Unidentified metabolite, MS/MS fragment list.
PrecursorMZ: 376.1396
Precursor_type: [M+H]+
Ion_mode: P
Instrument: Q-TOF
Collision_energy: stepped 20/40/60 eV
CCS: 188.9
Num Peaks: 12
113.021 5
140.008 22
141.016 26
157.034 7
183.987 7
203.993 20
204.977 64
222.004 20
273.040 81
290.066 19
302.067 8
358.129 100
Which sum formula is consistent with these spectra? C17H23F2NO4S. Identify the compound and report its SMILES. CCC(O)CCNC(=O)c1c(F)ccc(S(=O)(=O)C2CCCC2)c1F.
